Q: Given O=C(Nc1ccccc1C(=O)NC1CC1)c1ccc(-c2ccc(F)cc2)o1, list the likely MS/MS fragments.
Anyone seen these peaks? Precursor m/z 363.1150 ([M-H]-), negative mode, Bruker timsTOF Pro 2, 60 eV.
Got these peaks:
High [above 30% of base peak]:
118.029 [C7H4NO-], 119.031, 141.034 [C10H5O-], 145.041 [C8H5N2O-], 161.037
Mid [5-30%]:
90.036, 95.031 [C6H4F-], 201.066 [C11H9N2O2-]
Low [below 5%]:
113.038, 116.037, 123.025, 132.044 [C8H6NO-], 157.050, 159.055 [C9H7N2O-], 221.072 [C14H9N2O-]
